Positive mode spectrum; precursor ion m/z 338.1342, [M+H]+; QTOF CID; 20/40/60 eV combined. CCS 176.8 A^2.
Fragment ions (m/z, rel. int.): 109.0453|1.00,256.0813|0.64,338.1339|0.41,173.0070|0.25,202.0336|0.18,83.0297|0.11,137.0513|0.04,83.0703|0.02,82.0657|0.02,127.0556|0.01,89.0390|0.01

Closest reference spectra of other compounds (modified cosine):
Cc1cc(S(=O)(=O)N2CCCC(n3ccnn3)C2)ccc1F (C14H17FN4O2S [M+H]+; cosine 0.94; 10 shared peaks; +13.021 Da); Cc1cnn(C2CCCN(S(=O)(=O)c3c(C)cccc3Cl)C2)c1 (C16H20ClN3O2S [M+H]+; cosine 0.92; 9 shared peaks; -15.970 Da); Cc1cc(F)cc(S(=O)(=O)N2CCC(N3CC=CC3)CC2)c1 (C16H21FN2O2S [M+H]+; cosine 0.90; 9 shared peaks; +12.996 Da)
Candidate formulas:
C16H17F6N (+1.2 ppm), C16H20FN3O2S (+2.7 ppm), C13H19ClF3N5 (-3.5 ppm), C11H21ClFN7S (+5.2 ppm); 59 CHNOPSFCl formulas within 10 ppm
Formula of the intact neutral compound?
C16H20FN3O2S
Assign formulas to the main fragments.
256.0813 C12H15FNO2S+, 202.0336 C8H9FNO2S+, 173.0070 C7H6FO2S+, 109.0453 C7H6F+
List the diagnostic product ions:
109.0453 = fluorobenzyl
Deduced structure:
c1c(C)cnn1C1CCCN(S(=O)(=O)c2cc(C)cc(F)c2)C1
Name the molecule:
1-(3-fluoro-5-methylbenzenesulfonyl)-3-(4-methyl-1H-pyrazol-1-yl)piperidine
